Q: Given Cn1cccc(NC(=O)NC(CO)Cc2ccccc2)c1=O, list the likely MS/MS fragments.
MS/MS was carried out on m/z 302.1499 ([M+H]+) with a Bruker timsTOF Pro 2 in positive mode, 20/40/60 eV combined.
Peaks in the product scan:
82.0539 = 31, 91.0550 = 142, 95.0608 = 42, 97.0780 = 22, 98.0607 = 26, 107.0625 = 35, 110.0486 = 51, 117.0724 = 46, 123.0577 = 32, 125.0719 = 999
151.0514 = 254, 152.1080 = 171
Ion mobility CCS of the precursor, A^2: 169.2
